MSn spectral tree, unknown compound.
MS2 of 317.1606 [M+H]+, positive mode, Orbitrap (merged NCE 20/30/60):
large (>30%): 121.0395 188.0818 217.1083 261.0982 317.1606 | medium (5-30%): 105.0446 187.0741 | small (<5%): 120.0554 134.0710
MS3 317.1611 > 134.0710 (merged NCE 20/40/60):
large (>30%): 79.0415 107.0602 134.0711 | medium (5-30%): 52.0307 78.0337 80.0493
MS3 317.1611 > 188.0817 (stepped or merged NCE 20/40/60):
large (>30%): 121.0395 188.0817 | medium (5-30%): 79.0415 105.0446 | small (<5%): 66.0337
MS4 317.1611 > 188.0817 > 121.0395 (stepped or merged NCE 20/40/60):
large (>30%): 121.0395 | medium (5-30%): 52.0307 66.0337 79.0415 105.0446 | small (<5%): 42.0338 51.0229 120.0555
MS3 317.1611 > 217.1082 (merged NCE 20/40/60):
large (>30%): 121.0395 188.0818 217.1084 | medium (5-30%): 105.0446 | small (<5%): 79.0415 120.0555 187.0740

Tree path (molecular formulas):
C16H21N4O3+ -(C9H13NO3)-> C7H8N3+
C16H21N4O3+ -(C6H11NO2)-> C10H10N3O+ -(C4H5N)-> C6H5N2O+
C16H21N4O3+ -(C5H8O2)-> C11H13N4O+
Provide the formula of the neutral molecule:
C16H20N4O3
Suggested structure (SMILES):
CC(C)(C)OC(=O)N1CC(Cc2nc(-c3ccncc3)no2)C1
